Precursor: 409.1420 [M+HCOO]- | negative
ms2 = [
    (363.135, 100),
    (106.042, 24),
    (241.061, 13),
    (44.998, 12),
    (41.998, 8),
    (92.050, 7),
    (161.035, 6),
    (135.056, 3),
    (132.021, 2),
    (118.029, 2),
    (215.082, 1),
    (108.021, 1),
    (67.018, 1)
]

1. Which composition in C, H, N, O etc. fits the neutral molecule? C21H20N2O4
2. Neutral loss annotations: CH2O2 (formic acid from the adduct) to 363.135
3. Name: N-(2-furylmethyl)-3-{[(4-methoxyphenyl)acetyl]amino}benzamide
4. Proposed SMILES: COc1ccc(CC(=O)Nc2cccc(C(=O)NCc3ccco3)c2)cc1
5. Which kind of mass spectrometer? Orbitrap ID-X
6. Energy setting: stepped or merged NCE 15/20/60
